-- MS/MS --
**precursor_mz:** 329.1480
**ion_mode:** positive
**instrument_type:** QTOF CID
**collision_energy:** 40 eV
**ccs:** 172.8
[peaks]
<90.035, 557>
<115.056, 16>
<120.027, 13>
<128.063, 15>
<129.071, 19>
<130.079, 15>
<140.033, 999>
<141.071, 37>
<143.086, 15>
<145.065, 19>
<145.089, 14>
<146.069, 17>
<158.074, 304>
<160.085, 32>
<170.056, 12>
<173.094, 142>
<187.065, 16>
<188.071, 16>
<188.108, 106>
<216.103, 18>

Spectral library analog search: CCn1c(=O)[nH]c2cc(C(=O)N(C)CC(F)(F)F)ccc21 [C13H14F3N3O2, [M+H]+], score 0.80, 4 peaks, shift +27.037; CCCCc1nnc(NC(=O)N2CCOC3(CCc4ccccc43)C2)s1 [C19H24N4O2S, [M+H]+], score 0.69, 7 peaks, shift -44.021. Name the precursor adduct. [M+H]+. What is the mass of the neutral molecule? 328.1399. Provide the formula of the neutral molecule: C16H19F3N2O2. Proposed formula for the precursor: C16H20F3N2O2+. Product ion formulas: 173.094 C12H13O+, 140.033 C4H5F3NO+. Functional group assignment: methoxy; urea; benzene ring; trifluoromethyl. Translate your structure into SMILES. COc1ccc2c(c1)C1(CC1)CN(C(=O)N(C)CC(F)(F)F)C2.
